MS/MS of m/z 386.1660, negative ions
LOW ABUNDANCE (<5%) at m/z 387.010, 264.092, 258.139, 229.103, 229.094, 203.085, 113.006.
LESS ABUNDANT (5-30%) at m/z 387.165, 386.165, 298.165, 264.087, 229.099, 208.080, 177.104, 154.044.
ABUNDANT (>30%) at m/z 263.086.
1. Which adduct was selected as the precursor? [M-H]-
2. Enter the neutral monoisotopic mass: 387.1729
3. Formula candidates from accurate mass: C11H27ClFN9OS (+0.2 ppm), C19H25N5O2S (+1.0 ppm), C13H27F2N5O4S (-4.9 ppm), C16H31F2NO3S2 (+5.0 ppm), C14H23F2N9S (-8.4 ppm); 80 CHNOPSFCl formulas within 10 ppm
4. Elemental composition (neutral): C19H25N5O2S
5. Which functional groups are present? amide; thioether; benzene ring
6. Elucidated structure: C=CCn1c(C)nnc1SC(C)C(=O)NCC(=O)Nc1c(C)cccc1C
7. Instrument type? Bruker timsTOF Pro 2
8. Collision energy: 20 eV
9. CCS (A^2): 198.4
